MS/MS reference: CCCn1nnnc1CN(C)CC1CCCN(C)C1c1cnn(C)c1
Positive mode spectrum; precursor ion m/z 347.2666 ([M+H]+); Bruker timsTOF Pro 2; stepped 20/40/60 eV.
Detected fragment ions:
above 30% of base peak: 168.1256
5-30%: 97.0772 / 192.1505 / 347.2679
below 5%: 95.0618 / 110.0973 / 135.0925 / 235.1923
Collision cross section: 185.8
